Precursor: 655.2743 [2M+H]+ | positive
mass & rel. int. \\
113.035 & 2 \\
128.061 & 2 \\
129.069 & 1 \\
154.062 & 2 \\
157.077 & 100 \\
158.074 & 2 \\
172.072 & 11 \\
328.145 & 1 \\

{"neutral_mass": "327.1331", "formula": "C16H17N5O3", "fragments": "172.072 C6H10N3O3+; 157.077 C10H9N2+", "rdbe": "11", "smiles": "CN(Cc1cc(-c2ccccc2)[nH]n1)C(=O)CN1C(=O)CNC1=O", "instrument": "Bruker timsTOF Pro 2", "collision_energy": "60 eV", "ccs": "238.6"}
